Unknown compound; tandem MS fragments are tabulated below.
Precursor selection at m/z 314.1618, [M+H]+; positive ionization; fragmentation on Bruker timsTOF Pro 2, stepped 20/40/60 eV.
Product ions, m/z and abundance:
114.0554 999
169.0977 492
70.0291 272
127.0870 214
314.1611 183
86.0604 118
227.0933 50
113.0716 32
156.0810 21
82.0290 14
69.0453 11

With [M+H]+ as the ion type, we get M = 314.1618 - 1.0073 = 313.1545.
Q: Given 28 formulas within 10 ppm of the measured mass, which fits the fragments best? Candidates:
C16H19N5O2 +2.1 ppm, 100%
C14H24N3O3P -3.2 ppm, 99%
C15H24ClN3O2 -3.8 ppm, 99%
C11H19F4N5O +6.2 ppm, 99%
The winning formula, C16H19N5O2, shows a +2.1 ppm deviation and RDBE 10.
What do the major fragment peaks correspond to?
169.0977 C8H13N2O2+, loss of C8H7N3
127.0870 C6H11N2O+, loss of C10H9N3O
114.0554 C5H8NO2+, loss of C11H12N4
86.0604 C4H8NO+, loss of C12H12N4O
70.0291 C3H4NO+, loss of C13H16N4O
Pieces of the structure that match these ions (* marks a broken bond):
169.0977 *C1CN(C(=O)N2CCOCC2)C1
114.0554 *C(=O)N1CCOCC1
86.0604 *N1CCOCC1
The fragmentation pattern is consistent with c1cccc(-c2cn(C3CN(C(=O)N4CCOCC4)C3)nn2)c1, formula C16H19N5O2.
